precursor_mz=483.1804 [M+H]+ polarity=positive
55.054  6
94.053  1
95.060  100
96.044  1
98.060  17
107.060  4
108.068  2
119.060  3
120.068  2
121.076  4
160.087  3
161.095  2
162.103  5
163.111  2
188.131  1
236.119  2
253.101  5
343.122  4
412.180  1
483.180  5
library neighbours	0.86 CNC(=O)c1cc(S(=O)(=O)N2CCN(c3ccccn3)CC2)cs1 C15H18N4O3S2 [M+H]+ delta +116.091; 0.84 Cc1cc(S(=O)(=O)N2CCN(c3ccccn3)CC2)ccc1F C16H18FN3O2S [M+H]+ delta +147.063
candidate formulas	C17H33F3N2O6S2 (-0.2 ppm), C22H28ClFN4O5 (-0.2 ppm), C23H26N6O4S (-1.0 ppm), C21H33Cl2FN2O5 (-4.0 ppm); 167 CHNOPSFCl formulas within 5 ppm
formula	C23H26N6O4S
precursor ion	C23H27N6O4S+
smiles	Cc1ccc(-c2noc(C(=O)N3CCCC3)n2)cc1S(=O)(=O)N1CCN(c2ccccn2)CC1
name	1-{2-METHYL-5-[5-(PYRROLIDINE-1-CARBONYL)-1,2,4-OXADIAZOL-3-YL]BENZENESULFONYL}-4-(PYRIDIN-2-YL)PIPERAZINE
instrument	Orbitrap ID-X
collision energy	NCE 45
